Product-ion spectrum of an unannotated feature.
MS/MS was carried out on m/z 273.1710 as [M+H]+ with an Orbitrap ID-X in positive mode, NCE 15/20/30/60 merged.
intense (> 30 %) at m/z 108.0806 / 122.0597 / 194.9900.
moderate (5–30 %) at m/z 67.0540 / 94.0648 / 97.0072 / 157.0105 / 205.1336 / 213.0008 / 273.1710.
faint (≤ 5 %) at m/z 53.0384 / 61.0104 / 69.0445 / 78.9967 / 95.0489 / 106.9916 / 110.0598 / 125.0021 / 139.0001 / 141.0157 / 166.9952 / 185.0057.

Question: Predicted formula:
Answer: C15H20N4O
Question: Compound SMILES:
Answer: Cc1ccc(C(=O)N2CCC(n3ccnc3)CC2)n1C
